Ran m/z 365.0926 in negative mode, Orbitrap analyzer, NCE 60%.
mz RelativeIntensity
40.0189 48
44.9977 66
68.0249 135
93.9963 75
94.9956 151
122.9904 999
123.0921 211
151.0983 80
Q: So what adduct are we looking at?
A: [M+HCOO]-
Q: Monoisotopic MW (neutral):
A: 320.0943
Q: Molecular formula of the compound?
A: C14H16N4O3S
Q: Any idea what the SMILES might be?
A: c1c(C(=O)O)nnn1C1CCCN(C(=O)Cc2ccsc2)C1
